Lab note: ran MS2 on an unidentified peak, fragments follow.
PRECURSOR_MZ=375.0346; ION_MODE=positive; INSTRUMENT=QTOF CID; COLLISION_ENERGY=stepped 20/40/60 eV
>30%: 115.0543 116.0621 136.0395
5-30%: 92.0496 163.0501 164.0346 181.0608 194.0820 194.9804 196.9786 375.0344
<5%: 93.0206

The [M+H]+ assignment implies a neutral mass of 375.0346 - 1.0073 = 374.0273 Da.
Allowing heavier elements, C17H15BrN2O3 fits at +1.9 ppm (RDBE 11).
Interpretation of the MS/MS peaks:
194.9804 C9H8Br+, loss of C8H8N2O3
181.0608 C8H9N2O3+, loss of C9H7Br
164.0346 C8H6NO3+, loss of C9H10BrN
163.0501 C8H7N2O2+, loss of C9H9BrO
136.0395 C7H6NO2+, loss of C10H10BrNO
116.0621 C9H8+, loss of C8H8BrN2O3
115.0543 C9H7+, loss of C8H9BrN2O3
Our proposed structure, COC(=O)c1ccc(C(=O)NC2(c3ccc(Br)cc3)CC2)nc1, matches the formula C17H15BrN2O3.
A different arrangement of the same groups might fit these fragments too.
